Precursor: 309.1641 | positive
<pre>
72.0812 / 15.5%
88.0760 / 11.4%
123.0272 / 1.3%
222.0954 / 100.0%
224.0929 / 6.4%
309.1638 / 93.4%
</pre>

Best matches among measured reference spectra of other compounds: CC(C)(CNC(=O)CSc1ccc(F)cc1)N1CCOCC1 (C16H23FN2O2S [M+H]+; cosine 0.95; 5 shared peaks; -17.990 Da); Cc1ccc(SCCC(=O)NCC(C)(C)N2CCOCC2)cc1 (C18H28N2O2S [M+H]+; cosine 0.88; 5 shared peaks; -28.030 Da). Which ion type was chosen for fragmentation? [M+H]+. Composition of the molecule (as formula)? C16H24N2O2S. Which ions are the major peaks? 222.0954 C12H16NOS+, 88.0760 C4H10NO+, 72.0812 C4H10N+. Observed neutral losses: C4H9NO (morpholine) to 222.0954. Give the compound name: N-[2-methyl-2-(morpholin-4-yl)propyl]-2-(phenylsulfanyl)acetamide. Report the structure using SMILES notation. C(NC(=O)CSc1ccccc1)C(C)(C)N1CCOCC1. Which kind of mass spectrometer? Bruker timsTOF Pro 2. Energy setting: 20 eV. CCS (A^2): 168.7.
